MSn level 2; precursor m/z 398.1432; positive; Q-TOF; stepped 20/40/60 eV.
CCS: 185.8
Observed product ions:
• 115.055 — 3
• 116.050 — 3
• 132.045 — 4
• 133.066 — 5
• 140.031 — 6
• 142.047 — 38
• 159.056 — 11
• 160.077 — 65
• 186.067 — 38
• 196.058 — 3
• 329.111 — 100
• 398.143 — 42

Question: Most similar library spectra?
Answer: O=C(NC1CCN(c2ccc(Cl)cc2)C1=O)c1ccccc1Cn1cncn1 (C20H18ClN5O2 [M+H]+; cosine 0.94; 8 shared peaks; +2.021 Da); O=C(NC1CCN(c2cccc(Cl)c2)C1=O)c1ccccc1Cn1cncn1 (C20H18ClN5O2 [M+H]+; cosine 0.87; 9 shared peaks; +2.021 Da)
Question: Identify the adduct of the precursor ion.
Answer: [M+H]+
Question: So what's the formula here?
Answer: C20H17F2N5O2
Question: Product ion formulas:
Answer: 329.111 C18H15F2N2O2+, 142.047 C7H6F2N+, 140.031 C7H4F2N+
Question: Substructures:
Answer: amide; lactam; benzene ring; aryl fluoride
Question: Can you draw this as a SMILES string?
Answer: O=C(NC1CCN(c2c(F)cccc2F)C1=O)c1ccccc1Cn1cncn1
